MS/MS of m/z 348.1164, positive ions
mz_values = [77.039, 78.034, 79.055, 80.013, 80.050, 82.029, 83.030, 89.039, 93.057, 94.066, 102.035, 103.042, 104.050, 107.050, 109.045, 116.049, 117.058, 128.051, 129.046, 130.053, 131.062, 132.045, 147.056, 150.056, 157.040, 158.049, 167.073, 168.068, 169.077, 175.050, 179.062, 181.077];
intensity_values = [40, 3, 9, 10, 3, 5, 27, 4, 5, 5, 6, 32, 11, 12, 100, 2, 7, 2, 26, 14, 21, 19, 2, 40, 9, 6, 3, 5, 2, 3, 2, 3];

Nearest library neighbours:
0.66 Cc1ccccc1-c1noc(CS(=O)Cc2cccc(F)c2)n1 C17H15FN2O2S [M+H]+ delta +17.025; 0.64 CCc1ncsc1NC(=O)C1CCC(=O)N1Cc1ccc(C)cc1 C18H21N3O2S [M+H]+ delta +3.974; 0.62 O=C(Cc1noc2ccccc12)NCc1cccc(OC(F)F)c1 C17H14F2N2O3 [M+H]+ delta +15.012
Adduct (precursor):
[M+H]+
Neutral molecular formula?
C17H15F2N3O3
Note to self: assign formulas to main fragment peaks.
130.053 C8H6N2+; 109.045 C7H6F+; 107.050 C7H7O+; 103.042 C7H5N+; 77.039 C6H5+
Best-matching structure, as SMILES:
FC(F)Oc1ccccc1Cc1noc(-c2noc3c2CCCC3)n1
Instrument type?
Bruker timsTOF Pro 2
CE:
60 eV
CCS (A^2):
176.7
